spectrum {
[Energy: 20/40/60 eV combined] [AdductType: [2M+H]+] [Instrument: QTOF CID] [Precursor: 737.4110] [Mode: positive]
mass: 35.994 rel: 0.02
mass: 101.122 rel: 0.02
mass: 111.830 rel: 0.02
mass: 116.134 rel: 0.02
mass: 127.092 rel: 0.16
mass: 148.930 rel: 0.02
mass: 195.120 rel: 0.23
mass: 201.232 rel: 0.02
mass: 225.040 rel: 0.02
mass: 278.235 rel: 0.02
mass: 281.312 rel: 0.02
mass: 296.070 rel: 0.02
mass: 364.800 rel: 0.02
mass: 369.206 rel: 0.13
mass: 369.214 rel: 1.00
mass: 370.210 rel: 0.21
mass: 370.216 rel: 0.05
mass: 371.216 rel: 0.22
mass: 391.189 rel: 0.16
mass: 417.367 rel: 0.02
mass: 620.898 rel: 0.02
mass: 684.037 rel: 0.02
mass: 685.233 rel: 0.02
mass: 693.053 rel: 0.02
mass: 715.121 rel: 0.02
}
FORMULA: C18H26F2N4O2
SMILES: CC1CC(NC(=O)C2CC(F)(F)CCC2(C)C)C(=O)N1c1cnn(C)c1
